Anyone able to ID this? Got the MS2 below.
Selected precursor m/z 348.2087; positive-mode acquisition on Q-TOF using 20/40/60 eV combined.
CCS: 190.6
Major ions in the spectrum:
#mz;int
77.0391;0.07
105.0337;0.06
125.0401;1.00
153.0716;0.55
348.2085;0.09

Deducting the [M+H]+ adduct from the precursor gives 348.2087 - 1.0073 = 347.2014 Da.
formula_candidates=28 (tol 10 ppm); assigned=C19H26FN3O2; error=+1.5 ppm; rdbe=8
Interpreting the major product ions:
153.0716 C9H10FO+, loss of C10H17N3O
125.0401 C7H6FO+, loss of C12H21N3O
105.0337 C7H5O+, loss of C12H22FN3O
77.0391 C6H5+, loss of C13H22FN3O2; phenyl
Q: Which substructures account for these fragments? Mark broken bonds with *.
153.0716 *Cc1ccc(OCC)c(F)c1
Annotated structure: (2S,3S)-1-[(4-ethoxy-3-fluorophenyl)methyl]-3-(5-ethyl-1,3,4-oxadiazol-2-yl)-2-methylpiperidine (C19H26FN3O2), CCOc1ccc(CN2CCCC(c3nnc(CC)o3)C2C)cc1F
